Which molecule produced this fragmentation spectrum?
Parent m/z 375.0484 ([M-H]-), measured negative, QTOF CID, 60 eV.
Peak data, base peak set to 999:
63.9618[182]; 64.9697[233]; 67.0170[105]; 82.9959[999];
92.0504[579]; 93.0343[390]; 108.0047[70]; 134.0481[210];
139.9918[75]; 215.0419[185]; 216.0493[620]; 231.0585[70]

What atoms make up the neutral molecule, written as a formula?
C17H16N2O4S2
Structure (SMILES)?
O=C(NCc1cccs1)c1ccc(S(=O)(=O)NCc2ccco2)cc1
